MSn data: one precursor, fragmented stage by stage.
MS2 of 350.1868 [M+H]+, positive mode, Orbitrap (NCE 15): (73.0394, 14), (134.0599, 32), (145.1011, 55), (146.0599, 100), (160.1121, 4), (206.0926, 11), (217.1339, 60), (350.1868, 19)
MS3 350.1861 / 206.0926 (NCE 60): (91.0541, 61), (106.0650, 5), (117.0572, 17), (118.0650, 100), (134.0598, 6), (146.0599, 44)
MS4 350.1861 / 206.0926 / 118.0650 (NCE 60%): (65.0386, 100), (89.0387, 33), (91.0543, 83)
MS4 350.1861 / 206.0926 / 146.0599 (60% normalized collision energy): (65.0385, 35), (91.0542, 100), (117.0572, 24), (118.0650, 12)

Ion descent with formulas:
C21H24N3O2+, minus C11H12 gives C10H12N3O2+, minus C2H4N2O2 gives C8H8N+
C21H24N3O2+, minus C11H12 gives C10H12N3O2+, minus CH4N2O gives C9H8NO+
Q: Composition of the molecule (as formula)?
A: C21H23N3O2
Q: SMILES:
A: O=C1Cc2cc(CNC(=O)NC3CCCCc4ccccc43)ccc2N1
